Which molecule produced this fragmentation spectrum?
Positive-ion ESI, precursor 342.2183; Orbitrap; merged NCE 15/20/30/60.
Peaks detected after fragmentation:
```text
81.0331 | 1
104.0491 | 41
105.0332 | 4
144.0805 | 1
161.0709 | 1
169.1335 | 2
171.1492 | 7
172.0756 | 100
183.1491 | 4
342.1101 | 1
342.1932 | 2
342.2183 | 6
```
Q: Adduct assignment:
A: [M+H]+
Q: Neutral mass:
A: 341.2103
Q: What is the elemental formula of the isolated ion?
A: C20H28N3O2+
Q: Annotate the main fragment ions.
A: 183.1491 C10H19N2O+; 172.0756 C11H10NO+; 171.1492 C9H19N2O+
Q: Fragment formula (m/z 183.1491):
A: C10H19N2O+
Q: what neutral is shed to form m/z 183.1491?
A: C10H9NO
Q: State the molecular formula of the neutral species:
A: C20H27N3O2
Q: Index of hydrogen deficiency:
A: 9
Q: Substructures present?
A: tertiary amine, benzene ring, piperazine
Q: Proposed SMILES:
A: N1(Cc2oc(-c3ccccc3)nc2C)CCN(CC2CCCO2)CC1
